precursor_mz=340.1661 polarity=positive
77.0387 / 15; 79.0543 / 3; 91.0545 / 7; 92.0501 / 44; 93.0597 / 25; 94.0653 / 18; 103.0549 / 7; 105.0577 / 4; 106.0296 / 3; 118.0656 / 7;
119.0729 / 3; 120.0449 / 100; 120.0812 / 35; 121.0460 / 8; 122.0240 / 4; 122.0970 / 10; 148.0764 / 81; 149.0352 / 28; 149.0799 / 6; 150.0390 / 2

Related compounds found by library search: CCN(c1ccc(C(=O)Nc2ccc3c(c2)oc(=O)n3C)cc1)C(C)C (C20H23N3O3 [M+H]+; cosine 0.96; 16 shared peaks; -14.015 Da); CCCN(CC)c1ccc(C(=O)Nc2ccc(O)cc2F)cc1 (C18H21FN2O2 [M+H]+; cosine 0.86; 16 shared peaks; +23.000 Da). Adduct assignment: [M+H]+. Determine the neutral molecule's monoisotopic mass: 339.1583. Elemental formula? C19H21N3O3. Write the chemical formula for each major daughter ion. 148.0764 C9H10NO+; 120.0449 C7H6NO+; 92.0501 C6H6N+. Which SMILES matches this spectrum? CCN(c1ccc(C(=O)Nc2ccc3oc(=O)[nH]c3c2)cc1)C(C)C. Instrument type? Bruker timsTOF Pro 2. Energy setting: 60 eV. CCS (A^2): 194.3.
